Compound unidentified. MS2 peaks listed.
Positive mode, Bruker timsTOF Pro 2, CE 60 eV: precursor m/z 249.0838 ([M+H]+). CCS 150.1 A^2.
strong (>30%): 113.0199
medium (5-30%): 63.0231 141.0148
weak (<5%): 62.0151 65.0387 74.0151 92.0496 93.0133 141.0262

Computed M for [M+H]+: 249.0838 - 1.0073 = 248.0765
19 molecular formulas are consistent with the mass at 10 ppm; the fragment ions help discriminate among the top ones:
C13H10F2N2O +1.6 ppm, 100%
C10H11F3N2O2 -3.0 ppm, 100%
C6H7F3N8 +7.8 ppm, 100%
Candidates C13H10F2N2O and C6H7F3N8 share identical fragment coverage; final call C13H10F2N2O (+1.6 ppm, RDBE 9).
Proposed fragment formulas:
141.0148 C7H3F2O+, loss of C6H8N2
113.0199 C6H3F2+, loss of C7H8N2O
92.0496 C6H6N+, loss of C7H5F2NO
63.0231 C5H3+, loss of C8H8F2N2O
For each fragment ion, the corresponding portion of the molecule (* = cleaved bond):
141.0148 *C(=O)c1ccc(F)cc1F
113.0199 *c1ccc(F)cc1F
92.0496 *Cc1ccccn1
With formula C13H10F2N2O, the structure that explains the spectrum is c1(C(=O)NCc2ccccn2)ccc(F)cc1F.
